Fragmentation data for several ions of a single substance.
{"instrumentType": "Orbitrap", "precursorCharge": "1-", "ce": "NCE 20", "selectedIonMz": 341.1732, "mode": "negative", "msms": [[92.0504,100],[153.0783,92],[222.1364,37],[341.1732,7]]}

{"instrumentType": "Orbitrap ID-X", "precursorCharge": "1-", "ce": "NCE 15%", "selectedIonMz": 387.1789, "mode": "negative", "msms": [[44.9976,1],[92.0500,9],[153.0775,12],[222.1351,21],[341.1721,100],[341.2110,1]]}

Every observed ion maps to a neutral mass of 342.1805 from 341.1732 as [M-H]-, 342.1807 from 387.1789 as [M+HCOO]-.
{"formula": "C17H22N6O2", "fragments": "from the [M+HCOO]- precursor, 341.1721 C17H21N6O2-, 222.1351 C10H16N5O-, 92.0500 C6H6N-", "smiles": "O1CCN(c2ncc(NC(=O)Nc3ccccc3)c(N(C)C)n2)CC1"}
